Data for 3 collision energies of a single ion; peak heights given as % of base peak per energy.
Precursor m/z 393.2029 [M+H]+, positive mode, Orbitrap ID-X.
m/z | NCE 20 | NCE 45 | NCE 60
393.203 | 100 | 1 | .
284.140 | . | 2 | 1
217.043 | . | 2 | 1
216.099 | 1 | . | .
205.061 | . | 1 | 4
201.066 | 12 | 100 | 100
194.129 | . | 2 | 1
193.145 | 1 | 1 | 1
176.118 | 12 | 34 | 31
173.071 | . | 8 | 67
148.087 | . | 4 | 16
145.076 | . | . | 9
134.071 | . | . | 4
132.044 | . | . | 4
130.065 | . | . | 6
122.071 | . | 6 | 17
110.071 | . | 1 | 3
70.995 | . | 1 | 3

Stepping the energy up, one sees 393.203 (C21H25N6O2+) lose its lead to 201.066 (C11H9N2O2+).
1. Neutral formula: C21H24N6O2
2. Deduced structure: Cc1ccc(N2CCCC(NC(=O)c3ccc(-n4c(C)c[nH]c4=O)cc3)C2)nn1
